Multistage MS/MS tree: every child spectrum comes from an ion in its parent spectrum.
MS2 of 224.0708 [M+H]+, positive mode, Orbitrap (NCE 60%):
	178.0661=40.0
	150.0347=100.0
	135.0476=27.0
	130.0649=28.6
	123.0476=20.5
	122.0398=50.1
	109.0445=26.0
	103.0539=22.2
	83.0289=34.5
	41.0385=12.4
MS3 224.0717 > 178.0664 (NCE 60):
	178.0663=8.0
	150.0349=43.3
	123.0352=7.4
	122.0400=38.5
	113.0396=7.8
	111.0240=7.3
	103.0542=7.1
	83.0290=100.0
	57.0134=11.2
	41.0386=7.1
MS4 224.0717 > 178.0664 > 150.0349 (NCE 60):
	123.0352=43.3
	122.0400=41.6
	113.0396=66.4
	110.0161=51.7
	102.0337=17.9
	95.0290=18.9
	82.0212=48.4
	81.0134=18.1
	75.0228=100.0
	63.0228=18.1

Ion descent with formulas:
C11H11FNO3+ -(CH2O2)-> C10H9FNO+ -(C2H4)-> C8H5FNO+
1. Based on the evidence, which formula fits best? C11H10FNO3
2. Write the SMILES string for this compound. O=C(O)c1cc(N2CCCC2=O)ccc1F
